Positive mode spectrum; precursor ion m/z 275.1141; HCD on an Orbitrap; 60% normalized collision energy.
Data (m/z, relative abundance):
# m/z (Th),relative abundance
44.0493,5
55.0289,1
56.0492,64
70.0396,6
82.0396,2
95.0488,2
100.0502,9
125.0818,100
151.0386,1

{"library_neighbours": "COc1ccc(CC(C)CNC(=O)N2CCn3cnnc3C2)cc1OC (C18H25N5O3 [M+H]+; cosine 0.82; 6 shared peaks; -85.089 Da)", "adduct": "[M+H]+", "candidate_formulas": "C13H14N4O3 (+0.9 ppm), C9H19FO8 (+1.6 ppm), C8H17F3N4OS (-2.5 ppm), C7H20Cl2N6O (-2.7 ppm), C10H18ClF3N2O (+3.1 ppm); 12 CHNOPSFCl formulas within 5 ppm", "formula": "C13H14N4O3", "fragments": "125.0818 C5H9N4+, 70.0396 C2H4N3+, 56.0492 C3H6N+, 44.0493 C2H6N+", "smiles": "COc1ccc(O)c(C(=O)N2CCn3cnnc3C2)c1"}
